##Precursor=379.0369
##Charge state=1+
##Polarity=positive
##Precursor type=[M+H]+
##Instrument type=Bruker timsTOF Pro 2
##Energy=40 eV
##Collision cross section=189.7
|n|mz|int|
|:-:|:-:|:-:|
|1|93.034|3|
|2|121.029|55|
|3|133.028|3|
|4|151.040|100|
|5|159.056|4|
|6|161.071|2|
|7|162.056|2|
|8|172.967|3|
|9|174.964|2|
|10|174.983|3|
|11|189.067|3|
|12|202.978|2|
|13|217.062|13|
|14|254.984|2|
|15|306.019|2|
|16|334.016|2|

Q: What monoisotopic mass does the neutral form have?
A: 378.0286
Q: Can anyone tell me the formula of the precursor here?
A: C16H13Cl2N4O3+
Q: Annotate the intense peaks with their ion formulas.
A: 217.062 C11H9N2O3+; 151.040 C8H7O3+; 121.029 C7H5O2+
Q: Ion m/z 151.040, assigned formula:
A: C8H7O3+
Q: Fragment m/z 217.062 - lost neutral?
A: C5H4Cl2N2
Q: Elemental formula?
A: C16H12Cl2N4O3
Q: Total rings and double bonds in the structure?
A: 12
Q: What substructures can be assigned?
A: amide, pyridine, furan, pyrazole, aryl chloride
Q: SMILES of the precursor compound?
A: O=C(Nc1cnn(-c2ncc(Cl)cc2Cl)c1)c1occ2c1CCOC2
